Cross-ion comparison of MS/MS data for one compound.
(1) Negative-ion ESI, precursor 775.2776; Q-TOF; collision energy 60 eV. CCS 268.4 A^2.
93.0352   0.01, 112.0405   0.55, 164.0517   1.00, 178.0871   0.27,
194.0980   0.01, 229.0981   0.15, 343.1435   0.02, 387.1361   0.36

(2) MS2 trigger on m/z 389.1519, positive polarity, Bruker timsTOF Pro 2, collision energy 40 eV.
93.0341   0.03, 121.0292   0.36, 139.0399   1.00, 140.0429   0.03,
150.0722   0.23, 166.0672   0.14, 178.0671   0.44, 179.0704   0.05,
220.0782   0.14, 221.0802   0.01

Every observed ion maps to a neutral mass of 388.1424 from 775.2776 as [2M-H]-; 388.1446 from 389.1519 as [M+H]+.
1. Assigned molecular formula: C20H21FN2O5
2. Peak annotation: from the [2M-H]- precursor, 387.1361 C20H20FN2O5-; 229.0981 C13H13N2O2-; 178.0871 C10H12NO2-; 164.0517 C9H7FNO-; 112.0405 C5H6NO2-
3. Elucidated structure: Cc1oc(CN(C)C(=O)CCN2C(=O)CCc3cc(F)ccc32)cc1C(=O)O
